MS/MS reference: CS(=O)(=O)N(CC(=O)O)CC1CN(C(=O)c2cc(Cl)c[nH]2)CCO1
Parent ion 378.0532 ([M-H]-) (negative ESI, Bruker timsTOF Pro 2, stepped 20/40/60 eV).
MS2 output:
<pre>
78.9859(9) = CH3O2S-
99.9961(22) = C4H3ClN-
143.9860(25)
187.0284(9)
254.0702(89) = C11H13ClN3O2-
298.0599(16) = C12H13ClN3O4-
300.0759(36) = C12H15ClN3O4-
378.0531(100) = C13H17ClN3O6S-
</pre>
Ion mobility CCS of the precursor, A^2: 177.4
